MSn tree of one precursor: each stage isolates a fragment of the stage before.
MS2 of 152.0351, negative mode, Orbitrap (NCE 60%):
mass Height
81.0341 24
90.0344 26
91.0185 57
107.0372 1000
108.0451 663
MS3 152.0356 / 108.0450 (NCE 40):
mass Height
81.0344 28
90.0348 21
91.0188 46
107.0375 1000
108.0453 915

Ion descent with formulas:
C7H6NO3-, minus CO2 gives C6H6NO-
Question: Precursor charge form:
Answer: [M-H]-
Question: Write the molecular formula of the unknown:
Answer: C7H7NO3
Question: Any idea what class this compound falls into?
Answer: Benzoic acids and derivatives
Question: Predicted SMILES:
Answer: Nc1cc(C(=O)O)ccc1O
Question: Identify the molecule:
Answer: 3-Amino-4-hydroxybenzoic acid
Question: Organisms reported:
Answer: Streptomyces griseus
